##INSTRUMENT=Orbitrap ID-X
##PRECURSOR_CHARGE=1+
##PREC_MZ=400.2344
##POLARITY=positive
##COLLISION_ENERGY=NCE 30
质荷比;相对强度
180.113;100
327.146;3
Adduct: [M+H]+
Candidate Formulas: C21H29N5O3 (+0.2 ppm), C17H34FNO8 (+0.7 ppm), C15H35Cl2N7O (-2.2 ppm), C19H34N3O4P (-3.9 ppm), C21H32ClF2N3 (+4.6 ppm); 26 CHNOPSFCl formulas within 5 ppm
Formula: C21H29N5O3
Smiles: Cc1noc(C2CCN(CC(=O)Nc3ccccc3C(=O)NCC(C)C)CC2)n1
